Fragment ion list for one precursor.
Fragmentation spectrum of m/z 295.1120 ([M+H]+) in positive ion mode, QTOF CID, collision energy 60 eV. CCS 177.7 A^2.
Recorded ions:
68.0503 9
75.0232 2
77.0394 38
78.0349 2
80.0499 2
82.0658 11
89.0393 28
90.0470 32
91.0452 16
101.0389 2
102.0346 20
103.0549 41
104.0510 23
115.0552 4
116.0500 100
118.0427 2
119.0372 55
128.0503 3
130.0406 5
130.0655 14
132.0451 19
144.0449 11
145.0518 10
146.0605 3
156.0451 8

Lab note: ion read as [M+H]+, so M = 295.1120 - 1.0073 = 294.1047 Da.
Mass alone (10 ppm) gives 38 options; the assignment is C14H18N2O3S, error +3.1 ppm, RDBE 7.
Annotated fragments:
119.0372 C7H5NO+, loss of C7H14NO2S
116.0500 C8H6N+, loss of C6H13NO3S
103.0549 C8H7+, loss of C6H12N2O3S
90.0470 C7H6+, loss of C7H13N2O3S
77.0394 C6H5+, loss of C8H14N2O3S; phenyl
For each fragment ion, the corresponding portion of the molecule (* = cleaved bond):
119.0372 *Oc1ccc(C#N)cc1
77.0394 *c1ccc(*)cc1
Match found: C14H18N2O3S / CCS(=O)(=O)CCN1CC(Oc2ccc(C#N)cc2)C1
